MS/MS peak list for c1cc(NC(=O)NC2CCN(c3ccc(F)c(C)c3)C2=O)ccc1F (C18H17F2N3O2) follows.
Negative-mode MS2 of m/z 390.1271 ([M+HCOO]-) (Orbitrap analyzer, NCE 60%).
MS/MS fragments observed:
233.0721(2); 190.0663(2); 177.0824(4); 124.0560(7); 110.0405(100) (C6H5FN-); 82.0292(3) (C4H4NO-); 70.0292(2) (C3H4NO-); 44.9976(20); 41.9980(11) (CNO-)
